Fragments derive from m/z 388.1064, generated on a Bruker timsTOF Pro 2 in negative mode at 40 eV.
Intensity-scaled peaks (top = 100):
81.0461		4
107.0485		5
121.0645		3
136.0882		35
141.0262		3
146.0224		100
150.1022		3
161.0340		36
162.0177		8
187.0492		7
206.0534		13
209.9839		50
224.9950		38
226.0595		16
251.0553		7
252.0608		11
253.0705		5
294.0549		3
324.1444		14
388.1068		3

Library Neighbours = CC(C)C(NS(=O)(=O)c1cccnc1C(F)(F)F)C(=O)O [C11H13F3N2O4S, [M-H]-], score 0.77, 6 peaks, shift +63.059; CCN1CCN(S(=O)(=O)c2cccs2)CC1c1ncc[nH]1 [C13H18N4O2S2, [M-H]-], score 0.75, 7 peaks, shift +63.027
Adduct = [M-H]-
Formula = C15H18F3N5O2S
Smiles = CCN1CCN(S(=O)(=O)c2ccc(C(F)(F)F)nc2)CC1c1ncc[nH]1
